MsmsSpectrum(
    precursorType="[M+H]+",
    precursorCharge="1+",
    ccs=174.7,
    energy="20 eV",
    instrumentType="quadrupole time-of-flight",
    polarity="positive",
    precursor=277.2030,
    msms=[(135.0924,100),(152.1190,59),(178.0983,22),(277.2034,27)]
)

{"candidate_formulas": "C15H24N4O (+2.6 ppm), C13H29N2O2P (-3.4 ppm), C14H29ClN2O (-4.0 ppm); 8 CHNOPSFCl formulas within 10 ppm", "formula": "C15H24N4O", "precursor_ion": "C15H25N4O+", "smiles": "O=C(NCc1cn2c(n1)CCCC2)NCC1CCCC1", "name": "3-(cyclopentylmethyl)-1-({5H,6H,7H,8H-imidazo[1,2-a]pyridin-2-yl}methyl)urea"}
